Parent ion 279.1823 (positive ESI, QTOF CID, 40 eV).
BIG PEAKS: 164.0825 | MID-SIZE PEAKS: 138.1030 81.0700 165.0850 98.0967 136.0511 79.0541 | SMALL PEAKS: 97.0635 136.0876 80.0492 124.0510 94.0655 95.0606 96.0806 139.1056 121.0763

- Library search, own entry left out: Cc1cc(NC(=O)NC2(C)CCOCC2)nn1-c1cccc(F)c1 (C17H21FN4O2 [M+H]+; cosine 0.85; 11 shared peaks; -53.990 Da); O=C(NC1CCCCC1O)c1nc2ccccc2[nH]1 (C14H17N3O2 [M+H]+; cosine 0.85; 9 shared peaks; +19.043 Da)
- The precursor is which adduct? [M+H]+
- Neutral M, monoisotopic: 278.1743
- Formulas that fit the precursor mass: C11H23FN4O3 (-1.4 ppm), C14H22N4O2 (+2.7 ppm), C12H27N2O3P (-3.3 ppm), C13H26O6 (+7.5 ppm); 8 CHNOPSFCl formulas within 10 ppm
- Write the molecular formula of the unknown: C14H22N4O2
- Peak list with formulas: 164.0825 C8H10N3O+; 138.1030 C7H12N3+; 81.0700 C6H9+
- Identify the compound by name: 3-(5-cyclopropyl-1-methyl-1H-pyrazol-3-yl)-1-{[(1S,2R)-2-hydroxycyclopentyl]methyl}urea
- Structural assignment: Cn1nc(NC(=O)NCC2CCCC2O)cc1C1CC1
